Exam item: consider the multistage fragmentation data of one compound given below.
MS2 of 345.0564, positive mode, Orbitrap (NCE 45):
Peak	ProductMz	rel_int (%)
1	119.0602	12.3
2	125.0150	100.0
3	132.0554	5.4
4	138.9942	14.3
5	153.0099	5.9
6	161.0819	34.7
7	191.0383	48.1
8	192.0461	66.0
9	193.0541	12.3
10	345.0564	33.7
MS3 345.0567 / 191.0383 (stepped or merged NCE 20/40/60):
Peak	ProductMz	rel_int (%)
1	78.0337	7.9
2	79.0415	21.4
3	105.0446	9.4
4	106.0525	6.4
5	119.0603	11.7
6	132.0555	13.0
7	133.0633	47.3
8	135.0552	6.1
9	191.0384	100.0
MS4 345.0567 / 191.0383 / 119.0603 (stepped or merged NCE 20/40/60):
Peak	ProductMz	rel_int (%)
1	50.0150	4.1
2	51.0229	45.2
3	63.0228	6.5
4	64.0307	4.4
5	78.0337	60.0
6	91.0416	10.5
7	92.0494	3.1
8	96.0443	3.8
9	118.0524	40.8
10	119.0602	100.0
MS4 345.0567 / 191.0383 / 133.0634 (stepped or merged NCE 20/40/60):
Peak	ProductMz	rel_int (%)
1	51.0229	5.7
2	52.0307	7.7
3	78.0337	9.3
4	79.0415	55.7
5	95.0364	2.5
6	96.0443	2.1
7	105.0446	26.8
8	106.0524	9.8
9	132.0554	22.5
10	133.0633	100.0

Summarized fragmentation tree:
C16H14ClN4OS+, minus C8H7ClO gives C8H7N4S+
Adduct	[M+H]+
Formula	C16H13ClN4OS
Smiles	Cn1c(SCC(=O)c2ccc(Cl)cc2)nnc1-c1cccnc1
